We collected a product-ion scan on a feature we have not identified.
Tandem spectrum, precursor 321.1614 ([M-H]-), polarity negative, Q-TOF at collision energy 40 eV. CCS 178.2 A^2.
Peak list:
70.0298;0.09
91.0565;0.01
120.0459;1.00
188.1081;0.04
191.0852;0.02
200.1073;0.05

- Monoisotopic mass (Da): 322.1681
- Formula, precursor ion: C20H21N2O2-
- Annotated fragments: 200.1073 C13H14NO-, 120.0459 C7H6NO-, 70.0298 C3H4NO-
- Note: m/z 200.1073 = C13H14NO-
- Seeing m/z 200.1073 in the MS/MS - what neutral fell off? C7H7NO
- Best-fit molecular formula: C20H22N2O2
- From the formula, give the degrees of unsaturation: 11
- Which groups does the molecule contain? amide, benzene ring
- Which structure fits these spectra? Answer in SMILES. O=C(CCNC(=O)c1ccccc1)NC1CCCc2ccccc21
